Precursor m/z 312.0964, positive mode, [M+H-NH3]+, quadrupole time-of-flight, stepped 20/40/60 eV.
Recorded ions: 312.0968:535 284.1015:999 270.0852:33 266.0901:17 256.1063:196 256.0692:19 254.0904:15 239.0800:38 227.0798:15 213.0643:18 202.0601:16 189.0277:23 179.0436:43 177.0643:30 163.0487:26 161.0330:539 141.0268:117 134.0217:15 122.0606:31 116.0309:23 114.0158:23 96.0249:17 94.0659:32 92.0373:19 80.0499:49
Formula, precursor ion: C14H13F3N3O2+. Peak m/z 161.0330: C6H4F3N2+. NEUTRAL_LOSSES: CO (carbon monoxide) to 284.1015. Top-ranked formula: C14H15F3N4O2. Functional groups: amide; piperidine; pyrimidine; trifluoromethyl. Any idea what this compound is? rac-(1R,6S)-2-[4-methyl-6-(trifluoromethyl)pyrimidine-2-carbonyl]-2-azabicyclo[4.1.0]heptane-1-carboxamide. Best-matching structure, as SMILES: n1c(C(F)(F)F)cc(C)nc1C(=O)N1CCCC2CC21C(N)=O.
